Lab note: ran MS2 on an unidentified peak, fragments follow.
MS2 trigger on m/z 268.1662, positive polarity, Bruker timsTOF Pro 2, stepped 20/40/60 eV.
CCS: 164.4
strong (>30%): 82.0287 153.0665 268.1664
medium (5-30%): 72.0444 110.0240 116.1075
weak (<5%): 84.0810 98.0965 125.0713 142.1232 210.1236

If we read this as [M+H]+, the neutral should be 268.1662 - 1.0073 = 267.1589 Da.
Candidates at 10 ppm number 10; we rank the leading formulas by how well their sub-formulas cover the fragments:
C13H21N3O3 +2.4 ppm, 99%
C8H22ClN7O +5.6 ppm, 19%
C10H22FN3O4 -1.9 ppm, 18%
C11H26NO4P -3.8 ppm, 18%
On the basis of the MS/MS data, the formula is C13H21N3O3 (+2.4 ppm; 5 rings and double bonds).
Product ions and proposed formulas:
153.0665 C7H9N2O2+, loss of C6H13NO
142.1232 C8H16NO+, loss of C5H6N2O2
116.1075 C6H14NO+, loss of C7H8N2O2
110.0240 C5H4NO2+, loss of C8H18N2O
98.0965 C6H12N+, loss of C7H10N2O3
82.0287 C4H4NO+, loss of C9H18N2O2
72.0444 C3H6NO+, loss of C10H16N2O2
Q: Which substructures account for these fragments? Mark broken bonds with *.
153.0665 *CCNC(=O)c1cc(C)no1
142.1232 *CCN1CC(C)OC(C)C1
116.1075 *N1CC(C)OC(C)C1
110.0240 *C(=O)c1cc(C)no1
What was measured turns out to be Cc1cc(C(=O)NCCN2CC(C)OC(C)C2)on1, i.e. C13H21N3O3.
